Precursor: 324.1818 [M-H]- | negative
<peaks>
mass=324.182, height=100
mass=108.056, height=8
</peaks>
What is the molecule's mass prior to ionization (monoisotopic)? 325.1903
Candidate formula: C18H23N5O
Which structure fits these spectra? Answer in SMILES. Cc1ccccc1NC(=O)N1CCC(N(C)c2ccncn2)CC1
Which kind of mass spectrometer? Orbitrap ID-X
Energy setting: 20% (normalized)
